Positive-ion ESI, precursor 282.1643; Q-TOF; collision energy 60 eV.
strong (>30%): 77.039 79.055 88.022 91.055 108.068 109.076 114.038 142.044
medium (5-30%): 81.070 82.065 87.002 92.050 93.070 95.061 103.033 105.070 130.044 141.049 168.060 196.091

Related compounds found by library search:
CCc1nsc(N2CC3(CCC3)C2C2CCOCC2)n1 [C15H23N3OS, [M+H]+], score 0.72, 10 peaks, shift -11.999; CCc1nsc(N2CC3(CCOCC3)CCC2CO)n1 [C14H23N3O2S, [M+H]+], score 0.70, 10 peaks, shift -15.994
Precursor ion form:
[M+H]+
Elemental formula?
C14H23N3OS
Structural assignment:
CCc1nsc(N2CCCCC2C2CCCC2O)n1
